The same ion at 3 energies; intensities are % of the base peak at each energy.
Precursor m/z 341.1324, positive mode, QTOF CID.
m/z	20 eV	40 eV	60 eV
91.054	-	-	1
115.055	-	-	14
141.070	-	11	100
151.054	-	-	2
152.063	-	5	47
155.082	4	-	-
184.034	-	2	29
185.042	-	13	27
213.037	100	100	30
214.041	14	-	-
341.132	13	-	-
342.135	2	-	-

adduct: [M+H]+
formula: C19H20N2O2S
smiles: CCNC(=O)C1CN(C(=O)c2cc3c(s2)-c2ccccc2CC3)C1
